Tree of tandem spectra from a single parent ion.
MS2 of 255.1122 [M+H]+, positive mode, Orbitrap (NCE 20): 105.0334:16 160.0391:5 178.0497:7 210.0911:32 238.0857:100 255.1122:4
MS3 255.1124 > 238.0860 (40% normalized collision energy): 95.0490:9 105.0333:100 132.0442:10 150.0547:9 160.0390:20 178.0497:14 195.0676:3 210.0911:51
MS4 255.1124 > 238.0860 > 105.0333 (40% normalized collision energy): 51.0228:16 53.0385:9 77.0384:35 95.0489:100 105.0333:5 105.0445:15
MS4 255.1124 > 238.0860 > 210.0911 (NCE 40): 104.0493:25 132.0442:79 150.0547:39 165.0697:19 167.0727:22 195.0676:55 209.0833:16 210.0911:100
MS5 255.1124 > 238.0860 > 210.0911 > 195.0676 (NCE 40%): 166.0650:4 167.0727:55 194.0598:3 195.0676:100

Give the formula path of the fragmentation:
C15H15N2O2+ -(H3N)-> C15H12NO2+ -(C8H7NO)-> C7H5O+
C15H15N2O2+ -(H3N)-> C15H12NO2+ -(CO)-> C14H12NO+ -(CH3)-> C13H9NO+
Neutral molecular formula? C15H14N2O2
Identify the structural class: Benzenoids > Benzene and substituted derivatives > Benzophenones
Give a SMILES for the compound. NC(=O)Cc1cccc(C(=O)c2ccccc2)c1N
What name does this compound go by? Nepafenac
